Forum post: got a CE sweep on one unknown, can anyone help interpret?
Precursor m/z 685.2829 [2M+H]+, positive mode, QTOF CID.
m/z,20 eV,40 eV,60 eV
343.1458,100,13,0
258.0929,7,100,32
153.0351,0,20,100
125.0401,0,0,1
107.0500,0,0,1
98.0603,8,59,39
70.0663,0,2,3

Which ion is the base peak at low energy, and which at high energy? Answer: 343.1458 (C19H20FN2O3+) and 153.0351 (C8H6FO2+), respectively.
1. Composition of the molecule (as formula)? C19H19FN2O3
2. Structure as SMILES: COc1cc(C(=O)Nc2ccc(CN3CCCC3=O)cc2)ccc1F
